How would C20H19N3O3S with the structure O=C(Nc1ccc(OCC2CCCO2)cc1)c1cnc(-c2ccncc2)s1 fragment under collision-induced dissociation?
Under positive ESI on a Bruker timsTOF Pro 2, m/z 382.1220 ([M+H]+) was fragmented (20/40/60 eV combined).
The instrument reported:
'382.123','100'(C20H20N3O3S+) '105.045','44' '162.025','27'(C8H6N2S+) '163.033','16'(C8H7N2S+) '189.012','15'(C9H5N2OS+) '298.065','10'(C15H12N3O2S+) '161.017','9'(C8H5N2S+)
Collision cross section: 204.0
